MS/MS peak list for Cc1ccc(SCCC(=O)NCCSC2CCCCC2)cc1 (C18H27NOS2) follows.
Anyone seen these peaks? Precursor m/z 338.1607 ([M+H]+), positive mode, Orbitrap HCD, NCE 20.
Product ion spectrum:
61.011 21 C2H5S+
78.037 9 C2H8NS+
83.086 5 C6H11+
98.060 6 C5H8NO+
143.089 90 C8H15S+
160.116 4 C8H18NS+
164.020 3 C5H10NOS2+
179.053 20 C10H11OS+
222.095 100 C12H16NOS+
238.072 4 C12H16NS2+
256.083 36 C12H18NOS2+
338.161 16 C18H28NOS2+
